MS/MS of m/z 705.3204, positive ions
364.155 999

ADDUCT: [2M+Na]+
FORMULA: C18H20FN5O
RDBE: 11
INSTRUMENT: Bruker timsTOF Pro 2
COLLISION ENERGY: 40 eV
CCS: 255.6
